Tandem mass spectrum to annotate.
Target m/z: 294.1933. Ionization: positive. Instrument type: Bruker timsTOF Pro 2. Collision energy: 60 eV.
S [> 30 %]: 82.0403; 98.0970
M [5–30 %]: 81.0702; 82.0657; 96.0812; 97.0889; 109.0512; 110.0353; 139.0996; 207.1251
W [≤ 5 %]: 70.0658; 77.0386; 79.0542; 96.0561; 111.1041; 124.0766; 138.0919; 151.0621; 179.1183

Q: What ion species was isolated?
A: [M+H]+
Q: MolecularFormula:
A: C14H23N5O2
Q: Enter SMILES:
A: O=C(Cc1nc[nH]n1)N1CCCCC1CN1CCOCC1
